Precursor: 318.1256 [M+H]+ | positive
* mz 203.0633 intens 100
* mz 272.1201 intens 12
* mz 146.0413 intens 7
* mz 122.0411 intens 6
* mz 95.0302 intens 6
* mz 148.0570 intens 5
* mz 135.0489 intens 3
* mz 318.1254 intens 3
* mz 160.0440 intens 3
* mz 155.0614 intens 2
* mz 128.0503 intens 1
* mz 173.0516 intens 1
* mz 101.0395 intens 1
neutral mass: 317.1176
formula: C16H16FN3O3
fragments: 272.1201 C15H15FN3O+, 203.0633 C11H8FN2O+, 146.0413 C9H5FN+, 95.0302 C6H4F+
neutral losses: CH2O2 (formic acid (or H2O + CO)) to 272.1201
smiles: Cc1cn(-c2ccc(F)cc2)nc1C(=O)NC(C(=O)O)C1CC1
name: 2-cyclopropyl-2-{[1-(4-fluorophenyl)-4-methyl-1H-pyrazol-3-yl]formamido}acetic acid
instrument: Bruker timsTOF Pro 2
collision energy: 20/40/60 eV combined
ccs: 175.5
